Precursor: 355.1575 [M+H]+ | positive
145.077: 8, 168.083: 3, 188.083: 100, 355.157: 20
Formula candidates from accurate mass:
C19H19FN4O2 (+2.9 ppm), C20H28Cl2O (-4.2 ppm), C11H23FN6O4S (+4.7 ppm), C13H24ClFN4O4 (+9.1 ppm); 66 CHNOPSFCl formulas within 10 ppm
Elemental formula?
C19H19FN4O2
Give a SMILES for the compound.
CC(NC(=O)N1CCOc2cccc(F)c2C1)c1nc2ccccc2[nH]1
Can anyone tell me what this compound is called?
N-[(1S)-1-(1H-1,3-benzodiazol-2-yl)ethyl]-6-fluoro-2,3,4,5-tetrahydro-1,4-benzoxazepine-4-carboxamide
Instrument:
Bruker timsTOF Pro 2
Which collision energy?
20 eV
CCS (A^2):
181.0
